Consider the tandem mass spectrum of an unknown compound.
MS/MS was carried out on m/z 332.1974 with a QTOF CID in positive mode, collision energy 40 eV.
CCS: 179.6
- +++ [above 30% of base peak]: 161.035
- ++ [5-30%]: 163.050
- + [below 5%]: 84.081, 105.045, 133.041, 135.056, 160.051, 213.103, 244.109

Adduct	[M+H]+
Formula	C18H25N3O3
Smiles	CC(C)(C)Cn1c(=O)[nH]c2cccc(C(=O)NCC3CC(O)C3)c21
